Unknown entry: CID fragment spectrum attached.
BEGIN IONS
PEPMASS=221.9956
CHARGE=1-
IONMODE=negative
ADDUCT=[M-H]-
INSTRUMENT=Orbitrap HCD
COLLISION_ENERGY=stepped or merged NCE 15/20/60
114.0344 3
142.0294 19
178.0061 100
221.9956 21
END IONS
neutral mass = 223.0036
precursor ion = C10H5ClNO3-
fragments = 178.0061 C9H5ClNO-, 142.0294 C9H4NO-, 114.0344 C8H4N-
neutral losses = CO2 (carbon dioxide) to 178.0061
formula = C10H6ClNO3
groups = carboxylic acid; benzene ring; pyridine; aryl chloride
smiles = O=C(O)c1cc(=O)c2ccc(Cl)cc2[nH]1
name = 7-Chlorokynurenic acid
